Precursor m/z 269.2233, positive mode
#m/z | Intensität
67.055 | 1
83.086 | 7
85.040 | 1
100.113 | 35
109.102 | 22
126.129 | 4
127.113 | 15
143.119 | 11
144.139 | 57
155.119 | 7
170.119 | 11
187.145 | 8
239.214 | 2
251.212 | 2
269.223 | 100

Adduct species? [M+H]+. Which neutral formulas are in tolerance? C15H28N2O2 (+3.5 ppm), C8H25FN8O (+9.3 ppm), C10H26F2N6 (-10.0 ppm). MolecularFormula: C15H28N2O2. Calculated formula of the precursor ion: C15H29N2O2+. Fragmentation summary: 144.139 C8H18NO+; 109.102 C8H13+; 100.113 C6H14N+. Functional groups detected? urea. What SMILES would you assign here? CCC1(CNC(=O)NCC2CCOC2C(C)C)CC1. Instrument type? Bruker timsTOF Pro 2. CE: 20 eV. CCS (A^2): 167.9.
